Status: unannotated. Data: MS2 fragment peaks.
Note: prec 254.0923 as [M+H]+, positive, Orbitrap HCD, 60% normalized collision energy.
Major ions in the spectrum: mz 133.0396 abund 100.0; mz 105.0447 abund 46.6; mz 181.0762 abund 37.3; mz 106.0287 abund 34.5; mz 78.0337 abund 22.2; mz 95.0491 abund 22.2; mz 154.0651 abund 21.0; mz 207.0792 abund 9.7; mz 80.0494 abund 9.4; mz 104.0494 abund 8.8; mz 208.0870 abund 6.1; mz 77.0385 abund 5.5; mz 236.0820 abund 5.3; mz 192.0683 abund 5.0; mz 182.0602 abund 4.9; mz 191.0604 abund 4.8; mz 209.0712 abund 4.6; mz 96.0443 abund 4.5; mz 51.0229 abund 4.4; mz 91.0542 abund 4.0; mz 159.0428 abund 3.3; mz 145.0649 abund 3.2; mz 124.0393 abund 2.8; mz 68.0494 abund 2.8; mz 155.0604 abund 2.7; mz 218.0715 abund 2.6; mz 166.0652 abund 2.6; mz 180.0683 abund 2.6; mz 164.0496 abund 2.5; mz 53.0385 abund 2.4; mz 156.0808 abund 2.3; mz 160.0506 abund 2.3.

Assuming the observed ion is [M+H]+, M is 254.0923 - 1.0073 = 253.0850 Da.
Within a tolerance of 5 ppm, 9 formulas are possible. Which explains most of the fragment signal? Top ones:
C14H11N3O2 -0.4 ppm, 99%
C6H13ClFN7O -1.5 ppm, 46%
C11H12FN3O3 -4.9 ppm, 72%
Formula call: C14H11N3O2 | -0.4 ppm | RDBE 11
How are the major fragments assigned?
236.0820 C14H10N3O+, loss of water (H2O)
208.0870 C13H10N3+, loss of formic acid (or H2O + CO) (CH2O2)
207.0792 C13H9N3+, loss of CH3O2
192.0683 C13H8N2+, loss of CH4NO2
191.0604 C13H7N2+, loss of CH5NO2
96.0443 C5H6NO+, loss of C9H6N2O
78.0337 C5H4N+, loss of C9H8N2O2
77.0385 C6H5+, loss of C8H7N3O2; phenyl
51.0229 C4H3+, loss of C10H9N3O2
Structural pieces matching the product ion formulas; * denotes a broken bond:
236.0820 *C(=O)c1c[nH]cc1-c1cnn(-c2ccccc2)c1
208.0870 *c1c[nH]cc1-c1cnn(-c2ccccc2)c1
207.0792 *c1c[nH]cc1-c1cnn(-c2ccccc2)c1
96.0443 *C(=O)c1c[nH]cc1*
This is 4-(1-phenyl-1H-pyrazol-4-yl)-1H-pyrrole-3-carboxylic acid (C14H11N3O2): O=C(O)c1c[nH]cc1-c1cnn(-c2ccccc2)c1
